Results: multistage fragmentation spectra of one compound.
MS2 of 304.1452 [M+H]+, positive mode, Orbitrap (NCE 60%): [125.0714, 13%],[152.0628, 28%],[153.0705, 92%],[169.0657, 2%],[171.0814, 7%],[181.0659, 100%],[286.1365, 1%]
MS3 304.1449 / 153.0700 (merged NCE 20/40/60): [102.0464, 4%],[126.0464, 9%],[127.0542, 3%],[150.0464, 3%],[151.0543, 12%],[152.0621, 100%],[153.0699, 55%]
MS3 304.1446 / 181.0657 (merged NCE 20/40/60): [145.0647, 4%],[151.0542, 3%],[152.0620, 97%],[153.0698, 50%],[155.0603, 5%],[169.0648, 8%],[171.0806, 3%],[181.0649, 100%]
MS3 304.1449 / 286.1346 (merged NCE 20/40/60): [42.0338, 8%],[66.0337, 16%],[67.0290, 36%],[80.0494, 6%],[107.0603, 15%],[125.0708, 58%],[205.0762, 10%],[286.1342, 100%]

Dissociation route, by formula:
C19H18N3O+, minus C7H9N3O gives C12H9+
C19H18N3O+, minus C6H9N3 gives C13H9O+
C19H18N3O+, minus H2O gives C19H16N3+
{"formula": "C19H17N3O", "smiles": "Cc1cc(C)nc(NC(=O)c2ccc(-c3ccccc3)cc2)n1"}
